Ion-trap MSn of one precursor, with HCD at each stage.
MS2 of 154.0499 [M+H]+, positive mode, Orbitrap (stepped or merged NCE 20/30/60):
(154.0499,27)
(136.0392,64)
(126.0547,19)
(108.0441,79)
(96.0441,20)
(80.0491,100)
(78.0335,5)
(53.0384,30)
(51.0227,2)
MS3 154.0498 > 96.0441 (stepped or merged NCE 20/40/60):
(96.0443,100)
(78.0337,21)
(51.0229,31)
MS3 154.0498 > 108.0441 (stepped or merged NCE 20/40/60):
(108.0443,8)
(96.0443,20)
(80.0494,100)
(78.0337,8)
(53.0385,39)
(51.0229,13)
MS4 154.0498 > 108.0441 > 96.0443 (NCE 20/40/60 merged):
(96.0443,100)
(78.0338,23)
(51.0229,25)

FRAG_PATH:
C7H8NO3+ -(C2H2O2)-> C5H6NO+
C7H8NO3+ -(CH2O2)-> C6H6NO+ -(C)-> C5H6NO+
1. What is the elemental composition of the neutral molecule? C7H7NO3
2. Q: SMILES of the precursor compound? O=C(O)Cn1ccccc1=O
